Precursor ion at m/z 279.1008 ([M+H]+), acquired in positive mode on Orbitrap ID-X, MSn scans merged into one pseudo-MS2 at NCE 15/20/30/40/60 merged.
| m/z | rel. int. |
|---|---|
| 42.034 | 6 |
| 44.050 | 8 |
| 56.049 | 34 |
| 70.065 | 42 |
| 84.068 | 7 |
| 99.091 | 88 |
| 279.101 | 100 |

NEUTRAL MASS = 278.0934
PRECURSOR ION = C13H16ClN4O+
FRAGMENTS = 99.091 C5H11N2+, 84.068 C4H8N2+, 70.065 C4H8N+, 56.049 C3H6N+, 44.050 C2H6N+, 42.034 C2H4N+
FORMULA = C13H15ClN4O
RDBE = 8
GROUPS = secondary amine; tertiary amine; benzene ring; piperazine; pyrimidine; aryl chloride
SMILES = N1CCN(Cc2nc(=O)c3cc(Cl)ccc3[nH]2)CC1
NAME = 6-chloro-2-[(piperazin-1-yl)methyl]-3,4-dihydroquinazolin-4-one
